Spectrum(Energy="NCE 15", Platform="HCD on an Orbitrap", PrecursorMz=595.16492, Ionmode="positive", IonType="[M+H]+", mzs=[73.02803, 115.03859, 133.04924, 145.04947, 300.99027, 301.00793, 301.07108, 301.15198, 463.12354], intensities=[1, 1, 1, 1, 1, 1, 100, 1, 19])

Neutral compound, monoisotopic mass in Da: 594.1585. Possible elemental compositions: C19H26Cl2F6N10O (+0.7 ppm), C20H31Cl2F3N6O7 (-1.2 ppm), C22H24F2N10O6S (+1.2 ppm), C27H30O15 (-1.4 ppm); 454 CHNOPSFCl formulas within 5 ppm. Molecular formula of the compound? C27H30O15. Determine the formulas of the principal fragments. 463.12354 C22H23O11+, 301.07108 C16H13O6+. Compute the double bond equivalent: 13. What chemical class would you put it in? Phenylpropanoids and polyketides > Isoflavonoids. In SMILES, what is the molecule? COc1c(OC2OC(COC3OCC(O)C(O)C3O)C(O)C(O)C2O)cc2occ(-c3ccc(O)cc3)c(=O)c2c1O. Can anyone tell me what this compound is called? Tectorigenin 7-O-xylosylglucoside.
